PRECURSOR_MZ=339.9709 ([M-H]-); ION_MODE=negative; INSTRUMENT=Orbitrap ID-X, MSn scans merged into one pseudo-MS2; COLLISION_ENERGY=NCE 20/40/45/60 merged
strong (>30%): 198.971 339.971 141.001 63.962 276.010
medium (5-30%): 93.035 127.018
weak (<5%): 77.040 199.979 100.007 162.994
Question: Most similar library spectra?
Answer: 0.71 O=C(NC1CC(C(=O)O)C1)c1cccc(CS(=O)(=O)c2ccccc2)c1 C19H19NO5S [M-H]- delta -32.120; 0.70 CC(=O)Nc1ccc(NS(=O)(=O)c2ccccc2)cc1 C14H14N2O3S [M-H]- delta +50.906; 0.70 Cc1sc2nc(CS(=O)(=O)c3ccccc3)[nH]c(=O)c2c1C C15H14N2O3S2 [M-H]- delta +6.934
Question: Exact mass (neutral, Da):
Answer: 340.9793
Question: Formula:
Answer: C13H9Cl2N3O2S
Question: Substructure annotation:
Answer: sulfonamide; benzene ring; imidazole; aryl chloride
Question: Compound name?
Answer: N-(5,6-dichloro-1H-benzimidazol-2-yl)benzenesulfonamide
Question: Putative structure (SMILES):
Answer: c1cccc(S(=O)(=O)Nc2nc3cc(Cl)c(Cl)cc3[nH]2)c1
